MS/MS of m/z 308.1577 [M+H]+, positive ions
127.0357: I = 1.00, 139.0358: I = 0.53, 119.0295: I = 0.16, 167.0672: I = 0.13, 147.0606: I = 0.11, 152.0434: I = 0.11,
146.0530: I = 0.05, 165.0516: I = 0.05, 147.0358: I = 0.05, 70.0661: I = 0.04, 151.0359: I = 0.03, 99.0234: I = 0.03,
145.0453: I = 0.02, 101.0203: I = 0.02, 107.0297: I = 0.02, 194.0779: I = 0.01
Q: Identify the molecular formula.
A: C16H19F2N3O
Q: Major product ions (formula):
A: 167.0672 C10H9F2+; 147.0606 C10H8F+; 139.0358 C8H5F2+; 127.0357 C7H5F2+; 119.0295 C8H4F+
Q: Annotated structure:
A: C1(c2ccc(F)c(F)c2)CCN(Cc2nc(CC)no2)CC1
Q: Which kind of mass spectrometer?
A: Bruker timsTOF Pro 2
Q: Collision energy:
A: 60 eV
Q: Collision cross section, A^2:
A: 178.2
